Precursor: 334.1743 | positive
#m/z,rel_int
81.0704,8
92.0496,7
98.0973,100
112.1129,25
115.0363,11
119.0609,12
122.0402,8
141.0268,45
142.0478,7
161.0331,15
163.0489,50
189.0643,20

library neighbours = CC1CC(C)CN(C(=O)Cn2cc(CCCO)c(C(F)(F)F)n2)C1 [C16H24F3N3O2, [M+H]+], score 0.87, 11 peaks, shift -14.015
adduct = [M+H]+
candidate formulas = C15H22F3N3O2 (+1.8 ppm), C12H24ClN7O2 (-2.9 ppm), C13H27F3NO3P (-3.1 ppm), C9H24FN5O7 (+3.1 ppm), C14H28N3O2PS (+9.1 ppm); 34 CHNOPSFCl formulas within 10 ppm
formula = C15H22F3N3O2
fragments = 189.0643 C8H8F3N2+; 163.0489 C6H6F3N2+; 161.0331 C6H4F3N2+; 112.1129 C7H14N+; 98.0973 C6H12N+
rdbe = 5
smiles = O=C(Cn1cc(CCCO)c(C(F)(F)F)n1)N1CCCCCC1
instrument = Bruker timsTOF Pro 2
collision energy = 60 eV
ccs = 177.4
